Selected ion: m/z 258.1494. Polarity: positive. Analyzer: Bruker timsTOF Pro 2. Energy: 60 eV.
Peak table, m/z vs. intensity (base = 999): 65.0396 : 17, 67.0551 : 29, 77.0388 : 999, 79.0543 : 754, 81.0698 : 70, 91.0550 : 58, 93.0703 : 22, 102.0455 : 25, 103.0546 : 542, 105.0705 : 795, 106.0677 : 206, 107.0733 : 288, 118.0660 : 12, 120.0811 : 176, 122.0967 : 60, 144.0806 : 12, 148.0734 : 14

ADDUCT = [M+H-H2O]+
FORMULA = C16H21NO3
SMILES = Cc1cccc(NC(=O)CC2(C(=O)O)CCCC2)c1C
